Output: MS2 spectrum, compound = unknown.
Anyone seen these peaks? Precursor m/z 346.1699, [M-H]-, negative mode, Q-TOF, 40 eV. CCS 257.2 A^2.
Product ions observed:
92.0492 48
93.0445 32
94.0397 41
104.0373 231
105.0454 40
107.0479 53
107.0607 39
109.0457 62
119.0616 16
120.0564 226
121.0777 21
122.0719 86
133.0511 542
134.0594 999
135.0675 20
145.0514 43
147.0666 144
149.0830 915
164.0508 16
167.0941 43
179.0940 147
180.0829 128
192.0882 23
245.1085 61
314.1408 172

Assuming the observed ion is [M-H]-, M is 346.1699 + 1.0073 = 347.1772 Da.
Taking C17H22FN5O2 from the 38 candidates at 10 ppm (+4.1 ppm error, RDBE 9).
Explaining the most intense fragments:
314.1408 C16H17FN5O-, loss of methanol (CH4O)
180.0829 C10H11FNO-, loss of C7H10N4O
179.0940 C8H11N4O-, loss of C9H10FNO
149.0830 C7H9N4-, loss of C10H12FNO2
147.0666 C7H7N4-, loss of C10H14FNO2
134.0594 C8H8NO-, loss of C9H13FN4O
133.0511 C6H5N4-, loss of C11H16FNO2
122.0719 C6H8N3-, loss of C11H13FN2O2
120.0564 C6H6N3-, loss of C11H15FN2O2
Assigned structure [nH]1cc(C2CN(CC(=O)NCc3ccc(C)c(F)c3)CC2OC)nn1; molecular formula C17H22FN5O2.
